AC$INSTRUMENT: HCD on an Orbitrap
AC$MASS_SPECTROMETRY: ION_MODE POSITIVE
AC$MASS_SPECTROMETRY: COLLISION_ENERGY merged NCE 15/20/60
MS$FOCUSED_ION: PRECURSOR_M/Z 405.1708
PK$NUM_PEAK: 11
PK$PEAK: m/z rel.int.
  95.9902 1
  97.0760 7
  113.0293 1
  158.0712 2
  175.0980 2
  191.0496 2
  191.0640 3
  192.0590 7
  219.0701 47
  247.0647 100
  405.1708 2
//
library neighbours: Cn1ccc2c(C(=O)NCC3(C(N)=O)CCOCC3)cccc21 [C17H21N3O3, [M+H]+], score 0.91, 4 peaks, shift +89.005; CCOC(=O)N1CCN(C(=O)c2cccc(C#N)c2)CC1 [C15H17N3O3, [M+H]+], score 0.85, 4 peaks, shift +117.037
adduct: [M+H]+
formula: C18H24N6O3S
fragments: 247.0647 C11H11N4OS+, 219.0701 C10H11N4S+, 97.0760 C5H9N2+
smiles: CCOC(=O)N1CCN(C(=O)CSc2ccc(-n3nc(C)cc3C)nn2)CC1
